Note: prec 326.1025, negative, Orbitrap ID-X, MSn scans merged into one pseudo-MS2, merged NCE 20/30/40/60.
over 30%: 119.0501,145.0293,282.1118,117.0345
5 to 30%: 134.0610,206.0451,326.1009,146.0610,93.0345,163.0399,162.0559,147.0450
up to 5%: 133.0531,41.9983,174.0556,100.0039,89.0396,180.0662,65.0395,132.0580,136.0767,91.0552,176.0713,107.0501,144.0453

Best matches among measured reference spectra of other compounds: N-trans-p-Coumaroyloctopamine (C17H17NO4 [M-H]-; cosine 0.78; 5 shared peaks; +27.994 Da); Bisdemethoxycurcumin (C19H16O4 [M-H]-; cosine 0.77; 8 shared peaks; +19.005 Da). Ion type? [M-H]-. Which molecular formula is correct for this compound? C18H17NO5. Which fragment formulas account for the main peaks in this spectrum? 282.1118 C17H16NO3-; 145.0293 C9H5O2-; 134.0610 C8H8NO-; 119.0501 C8H7O-; 117.0345 C8H5O-. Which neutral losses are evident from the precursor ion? CO2 (carbon dioxide) to 282.1118. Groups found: carboxylic acid; amide; phenol; benzene ring. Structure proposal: O=C(C=Cc1ccc(O)cc1)NC(Cc1ccc(O)cc1)C(=O)O. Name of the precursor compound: (2S)-3-(4-hydroxyphenyl)-2-[3-(4-hydroxyphenyl)prop-2-enamido]propanoic acid.
